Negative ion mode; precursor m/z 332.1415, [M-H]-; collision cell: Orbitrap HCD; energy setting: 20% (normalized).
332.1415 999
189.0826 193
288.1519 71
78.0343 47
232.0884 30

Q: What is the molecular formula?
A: C17H20FN3O3
Q: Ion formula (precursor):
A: C17H19FN3O3-
Q: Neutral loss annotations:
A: CO2 (carbon dioxide) to 288.1519
Q: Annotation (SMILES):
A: CCc1c(C(=O)NCC(C)CC(=O)O)cnn1-c1ccc(F)cc1
